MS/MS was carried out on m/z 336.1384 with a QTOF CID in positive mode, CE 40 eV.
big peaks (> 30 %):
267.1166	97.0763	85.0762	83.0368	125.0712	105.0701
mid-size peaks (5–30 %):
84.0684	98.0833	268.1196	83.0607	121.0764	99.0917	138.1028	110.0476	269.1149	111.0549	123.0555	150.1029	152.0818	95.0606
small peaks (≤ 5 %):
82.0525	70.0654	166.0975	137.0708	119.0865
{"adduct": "[M+H]+", "formula": "C16H21N3O3S", "smiles": "Cc1ccc(S(=O)(=O)N2CCN(Cc3ccon3)CC2)c(C)c1"}
